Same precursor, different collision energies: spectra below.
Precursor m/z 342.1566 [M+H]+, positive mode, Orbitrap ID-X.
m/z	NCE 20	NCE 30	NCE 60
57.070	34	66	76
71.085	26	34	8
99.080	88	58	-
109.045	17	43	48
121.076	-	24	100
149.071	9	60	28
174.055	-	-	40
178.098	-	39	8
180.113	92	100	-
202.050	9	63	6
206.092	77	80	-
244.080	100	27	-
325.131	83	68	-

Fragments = 325.131 C17H17N4O3+; 206.092 C10H12N3O2+; 202.050 C11H8NO3+; 180.113 C9H14N3O+; 178.098 C9H12N3O+; 174.055 C10H8NO2+; 149.071 C8H9N2O+; 121.076 C7H9N2+
Formula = C17H19N5O3
Smiles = C1(=O)CC(C(=O)Nc2cccc(C(N)=O)c2)C(c2ccnn2C)N1C
